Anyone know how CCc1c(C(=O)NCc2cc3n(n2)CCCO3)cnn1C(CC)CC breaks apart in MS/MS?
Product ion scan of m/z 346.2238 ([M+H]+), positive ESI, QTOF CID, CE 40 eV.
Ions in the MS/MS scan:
ms2 = [(123.0558, 100), (193.1339, 10), (137.0712, 7), (95.0608, 2)]
Ion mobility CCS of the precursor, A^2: 190.6
